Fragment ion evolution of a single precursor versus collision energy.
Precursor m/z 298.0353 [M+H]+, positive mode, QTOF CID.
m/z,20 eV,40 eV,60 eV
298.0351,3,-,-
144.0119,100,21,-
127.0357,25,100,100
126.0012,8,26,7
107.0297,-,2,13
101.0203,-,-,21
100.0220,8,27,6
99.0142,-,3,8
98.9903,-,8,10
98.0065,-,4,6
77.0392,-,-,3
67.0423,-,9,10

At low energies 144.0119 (C5H6NO2S+) dominates the spectrum; 127.0357 (C7H5F2+) does so at high energies.
FRAGMENTS: 144.0119 C5H6NO2S+; 127.0357 C7H5F2+; 126.0012 C5H4NOS+; 107.0297 C7H4F+; 100.0220 C4H6NS+; 98.9903 C4H3OS+
FORMULA: C13H9F2NO3S
NAME: 5-[2-(3,4-difluorophenyl)acetamido]thiophene-3-carboxylic acid
SMILES: O=C(Cc1ccc(F)c(F)c1)Nc1cc(C(=O)O)cs1
